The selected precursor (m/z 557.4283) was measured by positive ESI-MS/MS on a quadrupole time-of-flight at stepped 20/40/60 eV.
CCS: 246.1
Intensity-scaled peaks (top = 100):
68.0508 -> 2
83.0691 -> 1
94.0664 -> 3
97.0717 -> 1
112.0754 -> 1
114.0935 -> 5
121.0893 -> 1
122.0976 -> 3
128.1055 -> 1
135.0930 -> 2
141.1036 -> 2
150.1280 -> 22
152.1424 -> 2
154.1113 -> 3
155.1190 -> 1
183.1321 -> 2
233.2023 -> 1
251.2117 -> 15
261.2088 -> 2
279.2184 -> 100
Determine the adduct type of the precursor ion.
[2M+H]+
What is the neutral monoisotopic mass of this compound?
278.2107
Best-fit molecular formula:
C15H26N4O
What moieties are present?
alcohol; tertiary amine; piperidine
Give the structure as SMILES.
c1(CN2CCC(O)CC2)cn(C2CCC(C)(C)C2)nn1
